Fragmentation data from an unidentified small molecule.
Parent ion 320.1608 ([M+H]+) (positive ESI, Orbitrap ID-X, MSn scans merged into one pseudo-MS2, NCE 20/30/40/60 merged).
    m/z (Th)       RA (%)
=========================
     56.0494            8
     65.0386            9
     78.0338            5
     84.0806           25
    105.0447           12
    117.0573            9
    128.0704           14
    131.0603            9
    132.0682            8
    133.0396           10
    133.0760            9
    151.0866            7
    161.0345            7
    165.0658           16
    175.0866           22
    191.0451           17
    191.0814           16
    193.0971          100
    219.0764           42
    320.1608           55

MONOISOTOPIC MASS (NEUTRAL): 319.1532
Which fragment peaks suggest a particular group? 84.0806 = tetrahydropyridinium (piperidine type)
From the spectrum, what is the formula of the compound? C16H21N3O4
In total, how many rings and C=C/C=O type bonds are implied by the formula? 8
Compound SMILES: COC(=O)c1cnc2c(c1)CCCN2C(=O)N1CCCC(O)C1
